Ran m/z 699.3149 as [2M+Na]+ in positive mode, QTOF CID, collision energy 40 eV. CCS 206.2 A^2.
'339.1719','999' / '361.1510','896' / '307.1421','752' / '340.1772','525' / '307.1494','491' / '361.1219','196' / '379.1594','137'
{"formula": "C20H22N2O3", "fragments": "307.1421 C17H20N2NaO2+", "smiles": "COC(C)(C(=O)Nc1ccc2c(c1)CCCC(=O)N2)c1ccccc1"}
